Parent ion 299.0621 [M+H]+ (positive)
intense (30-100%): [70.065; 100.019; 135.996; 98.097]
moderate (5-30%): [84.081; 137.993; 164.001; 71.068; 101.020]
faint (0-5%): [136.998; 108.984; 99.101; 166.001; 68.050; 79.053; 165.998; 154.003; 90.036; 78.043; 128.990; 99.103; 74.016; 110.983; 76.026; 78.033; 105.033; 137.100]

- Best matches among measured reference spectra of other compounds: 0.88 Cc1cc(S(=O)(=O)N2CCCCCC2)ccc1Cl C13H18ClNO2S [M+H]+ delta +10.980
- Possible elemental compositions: C10H10N4O7 (-0.4 ppm), C13H15ClN2O2S (+1.8 ppm), C9H13F6O2P (-3.1 ppm), C10H13ClF2N2O4 (+5.5 ppm), C9H13F2N2O5P (+6.1 ppm); 63 CHNOPSFCl formulas within 10 ppm
- What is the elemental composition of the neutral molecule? C13H15ClN2O2S
- MS2 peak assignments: 135.996 C7H3ClN+; 100.019 C7H2N+; 98.097 C6H12N+; 84.081 C5H10N+; 70.065 C4H8N+
- Molecular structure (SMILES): N#Cc1ccc(S(=O)(=O)N2CCCCCC2)cc1Cl
- Compound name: 4-(azepane-1-sulfonyl)-2-chlorobenzonitrile
- MS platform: Bruker timsTOF Pro 2
- Energy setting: 60 eV
- CCS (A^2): 166.4
